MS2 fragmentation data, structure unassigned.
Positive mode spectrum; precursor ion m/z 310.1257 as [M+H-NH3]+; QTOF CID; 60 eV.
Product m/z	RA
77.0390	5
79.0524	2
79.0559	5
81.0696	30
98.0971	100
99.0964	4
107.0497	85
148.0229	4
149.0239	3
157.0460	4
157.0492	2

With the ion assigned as [M+H-NH3]+, the free molecule has mass 310.1257 + 16.0193 = 326.1450.
Candidate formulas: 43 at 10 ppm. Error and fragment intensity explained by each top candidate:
C11H18N8O4 -0.4 ppm, 98%
C13H21F3N2O4 -1.1 ppm, 98%
C16H20F2N2O3 +2.4 ppm, 96%
C12H19FN8S +3.8 ppm, 98%
C14H17F3N6 -5.2 ppm, 98%
Both C16H20F2N2O3 and C11H18N8O4 annotate the same product ions, yet the formula is C16H20F2N2O3 (+2.4 ppm, RDBE 7).
Assigned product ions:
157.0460 C8H7F2O+, loss of C8H11NO2
107.0497 C7H7O+, loss of C9H11F2NO2; hydroxybenzyl
98.0971 C6H12N+, loss of C10H6F2O3
81.0696 C6H9+, loss of C10H9F2NO3
77.0390 C6H5+, loss of C10H13F2NO3; phenyl
Fragment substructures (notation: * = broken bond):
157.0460 *Cc1ccc(OC(F)F)cc1
107.0497 *Cc1ccc(O*)cc1
98.0971 *NC1(*)CCCCC1
81.0696 *C1(*)CCCCC1
Best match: NC(=O)C1(NC(=O)Cc2ccc(OC(F)F)cc2)CCCCC1 [C16H20F2N2O3]
